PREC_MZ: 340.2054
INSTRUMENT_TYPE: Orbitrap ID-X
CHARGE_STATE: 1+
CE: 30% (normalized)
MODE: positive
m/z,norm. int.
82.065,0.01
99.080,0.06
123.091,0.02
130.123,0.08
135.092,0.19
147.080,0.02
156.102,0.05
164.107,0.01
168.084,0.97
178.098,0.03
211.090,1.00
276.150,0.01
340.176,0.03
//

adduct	[M+H]+
precursor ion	C17H30N3O2S+
formula	C17H29N3O2S
rdbe	5
groups	urea, thiazole
smiles	CC(NC(=O)N(C)CC1CCOCC1)c1nc(C(C)(C)C)cs1
